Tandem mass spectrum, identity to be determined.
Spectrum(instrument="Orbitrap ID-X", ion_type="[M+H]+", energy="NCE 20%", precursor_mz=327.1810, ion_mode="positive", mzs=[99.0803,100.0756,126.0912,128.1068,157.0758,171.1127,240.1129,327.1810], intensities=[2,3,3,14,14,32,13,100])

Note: [M+H]+ assumed; M = 327.1810 - 1.0073 = 326.1737 Da.
5 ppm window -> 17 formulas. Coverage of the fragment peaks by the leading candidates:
C10H26N6O4S +0.3 ppm, 83%
C18H22N4O2 -1.7 ppm, 100%
C9H24FN8O2P -2.0 ppm, 100%
C11H19FN10O +3.0 ppm, 61%
C11H22N10S -3.8 ppm, 57%
Equal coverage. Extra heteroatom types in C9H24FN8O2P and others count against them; C18H22N4O2 stands (-1.7 ppm, RDBE 10).
Fragment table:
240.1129 C14H14N3O+, loss of morpholine (C4H9NO)
157.0758 C10H9N2+, loss of C8H14N2O2
128.1068 C7H14NO+, loss of C11H9N3O
100.0756 C5H10NO+, loss of C13H13N3O; methylene-morpholinium
The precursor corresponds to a C18H22N4O2 species with structure Cc1ccc(-c2nc(C#N)c(NCCCN3CCOCC3)o2)cc1.
